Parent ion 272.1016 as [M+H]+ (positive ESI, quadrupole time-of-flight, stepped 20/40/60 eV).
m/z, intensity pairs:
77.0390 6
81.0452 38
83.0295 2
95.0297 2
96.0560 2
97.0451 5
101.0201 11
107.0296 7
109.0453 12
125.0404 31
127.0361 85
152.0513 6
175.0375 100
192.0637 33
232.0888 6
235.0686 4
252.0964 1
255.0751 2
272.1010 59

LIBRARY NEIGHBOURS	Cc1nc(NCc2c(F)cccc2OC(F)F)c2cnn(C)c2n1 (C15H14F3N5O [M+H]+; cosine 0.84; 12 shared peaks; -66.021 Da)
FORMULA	C12H12F3N3O
SMILES	Fc1cccc(OC(F)F)c1CNCc1cc[nH]n1
